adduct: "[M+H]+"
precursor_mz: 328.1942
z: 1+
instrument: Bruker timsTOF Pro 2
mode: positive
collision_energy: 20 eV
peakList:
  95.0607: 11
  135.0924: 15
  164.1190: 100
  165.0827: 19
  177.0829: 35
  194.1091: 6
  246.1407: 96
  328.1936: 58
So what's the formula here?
C18H22FN5
Composition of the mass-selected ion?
C18H23FN5+
Major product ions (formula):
246.1407 C14H17FN3+; 194.1091 C10H13FN3+; 177.0829 C10H10FN2+; 165.0827 C9H10FN2+; 164.1190 C9H14N3+; 135.0924 C8H11N2+; 95.0607 C5H7N2+
Fragment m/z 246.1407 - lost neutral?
C4H6N2
What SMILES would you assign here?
CCn1c(CN2CCCC2c2cnn(C)c2)nc2c(F)cccc21
